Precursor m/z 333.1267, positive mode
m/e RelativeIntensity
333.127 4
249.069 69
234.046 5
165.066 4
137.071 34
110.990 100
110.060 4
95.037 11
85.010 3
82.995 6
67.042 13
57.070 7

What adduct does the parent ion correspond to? [M+H]+
Possible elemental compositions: C17H20N2O3S (-0.1 ppm), C25H16O (-2.1 ppm), C10H23ClFN4O3P (+4.2 ppm), C10H17FN8O2S (+4.5 ppm); 36 CHNOPSFCl formulas within 5 ppm
Write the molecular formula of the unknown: C17H20N2O3S
Annotate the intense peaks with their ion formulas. 249.069 C12H13N2O2S+, 137.071 C7H9N2O+, 110.990 C5H3OS+
Any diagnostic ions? 57.070 = butyl cation
Compound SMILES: CCCCC(=O)Nc1ccc(NC(=O)c2cccs2)cc1OC
Instrument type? Orbitrap ID-X, MSn scans merged into one pseudo-MS2
Energy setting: NCE 15/20/40/60 merged
